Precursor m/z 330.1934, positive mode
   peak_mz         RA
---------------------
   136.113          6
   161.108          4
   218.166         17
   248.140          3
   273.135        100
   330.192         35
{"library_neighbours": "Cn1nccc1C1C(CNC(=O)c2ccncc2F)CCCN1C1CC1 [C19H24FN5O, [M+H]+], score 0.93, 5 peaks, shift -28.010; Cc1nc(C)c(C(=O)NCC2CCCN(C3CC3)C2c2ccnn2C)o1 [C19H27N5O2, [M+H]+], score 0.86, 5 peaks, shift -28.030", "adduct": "[M+H]+", "neutral_mass": "329.1852", "formula": "C17H23N5O2", "fragments": "273.135 C14H17N4O2+; 248.140 C13H18N3O2+; 218.166 C13H20N3+; 161.108 C10H13N2+; 136.113 C9H14N+", "name": "N-{[(2R,3S)-1-cyclopropyl-2-(1-methyl-1H-pyrazol-5-yl)piperidin-3-yl]methyl}-1,2-oxazole-3-carboxamide", "smiles": "C1CC(CNC(=O)c2ccon2)C(c2ccnn2C)N(C2CC2)C1", "instrument": "Bruker timsTOF Pro 2", "collision_energy": "20 eV", "ccs": "177.9"}
